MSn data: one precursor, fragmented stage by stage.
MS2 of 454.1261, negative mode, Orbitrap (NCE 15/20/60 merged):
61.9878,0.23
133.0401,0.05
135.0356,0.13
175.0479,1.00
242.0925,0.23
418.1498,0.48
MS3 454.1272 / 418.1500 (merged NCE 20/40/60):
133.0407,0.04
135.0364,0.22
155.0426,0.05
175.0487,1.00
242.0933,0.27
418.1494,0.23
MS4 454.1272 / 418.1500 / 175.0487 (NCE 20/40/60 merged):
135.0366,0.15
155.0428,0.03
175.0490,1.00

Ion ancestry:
C20H20ClF3N5O2-, minus ClH gives C20H19F3N5O2-, minus C13H13N3O2 gives C7H6F3N2-
Adduct	[M+Cl]-
Formula	C20H20F3N5O2
Smiles	CN(c1ncccc1C(F)(F)F)C1CCCN(C(=O)c2cc(-c3ccco3)[nH]n2)C1
